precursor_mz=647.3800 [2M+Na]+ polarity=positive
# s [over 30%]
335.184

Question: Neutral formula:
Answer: C18H24N4O
Question: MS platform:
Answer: Bruker timsTOF Pro 2
Question: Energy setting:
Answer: 40 eV
Question: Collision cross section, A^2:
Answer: 258.6
